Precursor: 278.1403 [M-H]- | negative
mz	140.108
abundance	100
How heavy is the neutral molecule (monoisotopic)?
279.1471
Candidate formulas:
C15H21NO4 (+1.9 ppm), C16H17N5 (-2.9 ppm), C13H26FNS2 (-5.4 ppm), C16H22FNS (+6.7 ppm), C13H18FN5O (-7.0 ppm); 13 CHNOPSFCl formulas within 10 ppm
Molecular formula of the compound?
C15H21NO4
Which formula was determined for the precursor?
C15H20NO4-
Structural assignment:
Cc1cc(CNC(=O)C2CCCC2(C)C)oc1C(=O)O
Instrument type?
Bruker timsTOF Pro 2
Which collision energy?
40 eV
CCS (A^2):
176.7
